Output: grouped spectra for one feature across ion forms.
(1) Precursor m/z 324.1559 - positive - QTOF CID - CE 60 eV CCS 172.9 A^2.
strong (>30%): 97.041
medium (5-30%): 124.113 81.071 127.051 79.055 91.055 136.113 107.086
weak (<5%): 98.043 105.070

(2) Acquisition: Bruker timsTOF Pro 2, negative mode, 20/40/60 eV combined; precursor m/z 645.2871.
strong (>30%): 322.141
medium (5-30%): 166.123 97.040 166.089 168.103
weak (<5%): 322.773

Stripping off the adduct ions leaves 323.1486 from 324.1559 as [M+H]+, 323.1472 from 645.2871 as [2M-H]-.
{"formula": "C15H21N3O5", "fragments": "from the [2M-H]- precursor, 322.141 C15H20N3O5-; 168.103 C9H14NO2-; 166.123 C10H16NO-; 166.089 C9H12NO2-; 97.040 C4H5N2O-", "smiles": "C1CCCC2CC(C(=O)O)N(C(=O)COCc3nc(C)no3)C12", "name": "1-{2-[(3-methyl-1,2,4-oxadiazol-5-yl)methoxy]acetyl}-octahydro-1H-indole-2-carboxylic acid"}
